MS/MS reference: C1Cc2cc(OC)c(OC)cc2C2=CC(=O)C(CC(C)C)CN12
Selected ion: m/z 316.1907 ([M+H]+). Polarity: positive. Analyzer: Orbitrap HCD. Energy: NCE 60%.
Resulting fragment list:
232.0960 <14>[C13H14NO3+] 258.1122 <100>[C15H16NO3+] 272.1644 <22>[C17H22NO2+] 282.1490 <21>[C18H20NO2+] 288.1963 <16>[C18H26NO2+] 300.1597 <64>[C18H22NO3+]
316.1933 <14>
